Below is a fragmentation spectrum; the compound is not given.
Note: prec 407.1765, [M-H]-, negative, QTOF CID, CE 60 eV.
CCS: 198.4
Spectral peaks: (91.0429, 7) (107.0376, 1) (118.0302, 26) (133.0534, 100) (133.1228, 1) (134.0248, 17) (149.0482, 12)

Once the [M-H]- adduct is accounted for, M = 407.1765 + 1.0073 = 408.1838 Da.
Note: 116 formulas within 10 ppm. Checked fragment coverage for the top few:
C27H24N2O2 0.0 ppm, 100%
C12H28N10O2S2 -0.1 ppm, 100%
C19H25F5N2O2 +0.4 ppm, 100%
C17H22F2N8O2 +1.0 ppm, 100%
C19H28N4O4S +1.6 ppm, 100%
Coverage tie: C19H28N4O4S and C27H24N2O2. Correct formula C19H28N4O4S, mass error +1.6 ppm, RDBE 8.
Proposed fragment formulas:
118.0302 C7H4NO-, loss of C12H23N3O3S
91.0429 C6H5N-, loss of C13H22N3O4S
The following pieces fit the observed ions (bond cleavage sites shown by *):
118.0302 *C(=O)Nc1ccc(*)cc1
91.0429 *Nc1ccc(*)cc1
Record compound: N-(4-{[4-(azepane-1-carbonyl)piperazin-1-yl]sulfonyl}phenyl)acetamide [C19H28N4O4S] CC(=O)Nc1ccc(S(=O)(=O)N2CCN(C(=O)N3CCCCCC3)CC2)cc1
